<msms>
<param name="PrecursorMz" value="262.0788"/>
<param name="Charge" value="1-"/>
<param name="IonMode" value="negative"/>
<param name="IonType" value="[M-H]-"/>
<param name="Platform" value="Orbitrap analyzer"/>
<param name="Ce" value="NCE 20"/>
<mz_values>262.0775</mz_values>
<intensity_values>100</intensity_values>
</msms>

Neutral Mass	263.0859
Formula	C16H10FN3
